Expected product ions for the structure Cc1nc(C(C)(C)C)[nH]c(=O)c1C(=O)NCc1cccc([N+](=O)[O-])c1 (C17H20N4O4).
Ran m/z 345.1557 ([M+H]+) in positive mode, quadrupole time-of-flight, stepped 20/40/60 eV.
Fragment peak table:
193.0975 <999> "C10H13N2O2+"
345.1558 <298> "C17H21N4O4+"
84.0812 <101>
125.1079 <92> "C7H13N2+"
110.0241 <75>
136.0400 <42> "C7H6NO2+"
90.0465 <32> "C7H6+"
327.1456 <22> "C17H19N4O3+"
